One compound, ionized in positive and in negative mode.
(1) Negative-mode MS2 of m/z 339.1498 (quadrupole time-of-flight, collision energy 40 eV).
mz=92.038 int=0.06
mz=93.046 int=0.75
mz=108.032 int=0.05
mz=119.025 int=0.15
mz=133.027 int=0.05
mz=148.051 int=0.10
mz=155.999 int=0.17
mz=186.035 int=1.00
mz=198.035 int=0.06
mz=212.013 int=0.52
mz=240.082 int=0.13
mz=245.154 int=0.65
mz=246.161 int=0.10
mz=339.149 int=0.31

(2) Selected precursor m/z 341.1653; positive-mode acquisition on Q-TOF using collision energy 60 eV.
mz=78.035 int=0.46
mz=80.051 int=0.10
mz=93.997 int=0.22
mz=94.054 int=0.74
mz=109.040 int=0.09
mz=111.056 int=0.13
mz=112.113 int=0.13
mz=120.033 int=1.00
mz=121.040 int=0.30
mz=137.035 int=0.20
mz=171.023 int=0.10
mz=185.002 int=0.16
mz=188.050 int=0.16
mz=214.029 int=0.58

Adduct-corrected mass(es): 340.1571 from 339.1498 as [M-H]-; 340.1580 from 341.1653 as [M+H]+.
What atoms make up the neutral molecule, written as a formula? C15H24N4O3S. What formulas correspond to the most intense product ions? from the [M+H]+ precursor, 121.040 C6H5N2O+; 120.033 C6H4N2O+; 94.054 C5H6N2+; 93.997 CH4NO2S+; 78.035 C5H4N+. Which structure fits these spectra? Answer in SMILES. CNS(=O)(=O)c1ccc(NC(=O)N2CC(C)(C)C2C(C)C)nc1.
